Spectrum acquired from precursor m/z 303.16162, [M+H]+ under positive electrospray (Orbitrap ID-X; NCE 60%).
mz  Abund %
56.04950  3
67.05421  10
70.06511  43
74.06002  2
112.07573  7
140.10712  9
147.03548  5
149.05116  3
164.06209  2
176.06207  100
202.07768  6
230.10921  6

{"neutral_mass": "302.1543", "fragments": "176.06207 C9H7FN3+; 140.10712 C8H14NO+; 112.07573 C6H10NO+; 70.06511 C4H8N+; 67.05421 C5H7+", "formula": "C16H19FN4O", "groups": "amide, aniline nitrogen, benzene ring, piperidine, pyrimidine, aryl fluoride", "smiles": "CC(=O)N(C)C1CCN(c2ncnc3cc(F)ccc23)CC1"}
